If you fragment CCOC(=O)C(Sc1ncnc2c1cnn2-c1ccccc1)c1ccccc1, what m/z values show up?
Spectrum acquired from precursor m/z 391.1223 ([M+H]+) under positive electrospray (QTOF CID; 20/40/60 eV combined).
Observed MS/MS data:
     Mass rel. int.
-------------------
  77.0381        20
  79.0538        88
  91.0542        68
 107.0493       100
 121.0111         4
 135.0443        72
 135.0807        29
 163.0757        76
 284.1065         3
 317.0858        12
 345.0819        13
 391.1231        93
